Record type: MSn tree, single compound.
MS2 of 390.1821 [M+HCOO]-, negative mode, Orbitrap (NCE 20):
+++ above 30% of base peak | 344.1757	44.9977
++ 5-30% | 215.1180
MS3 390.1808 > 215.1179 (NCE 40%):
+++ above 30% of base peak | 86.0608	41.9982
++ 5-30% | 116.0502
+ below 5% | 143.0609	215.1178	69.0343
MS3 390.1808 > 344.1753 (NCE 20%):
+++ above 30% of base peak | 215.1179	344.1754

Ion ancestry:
C23H24N3O3- -(C10H9NO2)-> C13H15N2O-
C23H24N3O3- -(CH2O2)-> C22H22N3O-
Write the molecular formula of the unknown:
C22H23N3O
Which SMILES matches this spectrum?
CCCC(=O)N(Cc1cccc2[nH]ccc12)Cc1cccc2[nH]ccc12
